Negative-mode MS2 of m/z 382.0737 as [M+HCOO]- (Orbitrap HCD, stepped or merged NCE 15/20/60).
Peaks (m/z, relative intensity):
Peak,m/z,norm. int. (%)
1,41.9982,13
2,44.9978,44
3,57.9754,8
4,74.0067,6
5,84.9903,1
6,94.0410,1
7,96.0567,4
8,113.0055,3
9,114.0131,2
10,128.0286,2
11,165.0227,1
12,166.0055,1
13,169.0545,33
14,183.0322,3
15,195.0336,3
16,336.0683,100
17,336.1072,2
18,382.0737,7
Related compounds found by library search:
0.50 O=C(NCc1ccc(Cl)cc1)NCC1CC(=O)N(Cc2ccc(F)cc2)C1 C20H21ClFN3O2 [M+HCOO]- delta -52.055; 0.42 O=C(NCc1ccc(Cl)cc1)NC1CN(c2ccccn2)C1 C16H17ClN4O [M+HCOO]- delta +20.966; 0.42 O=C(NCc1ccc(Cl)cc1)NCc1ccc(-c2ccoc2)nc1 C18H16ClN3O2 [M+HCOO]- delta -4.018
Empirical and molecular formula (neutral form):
C14H16ClN5OS
Fragment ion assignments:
336.0683 C14H15ClN5OS-; 169.0545 C8H10ClN2-; 41.9982 CNO-
Any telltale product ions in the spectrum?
41.9982 = cyanate
RDBE:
9
Best-matching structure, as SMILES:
Cc1nnc(N2CC(NC(=O)NCc3ccc(Cl)cc3)C2)s1
Record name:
1-[(4-Chlorophenyl)methyl]-3-[1-(5-methyl-1,3,4-thiadiazol-2-yl)azetidin-3-yl]urea
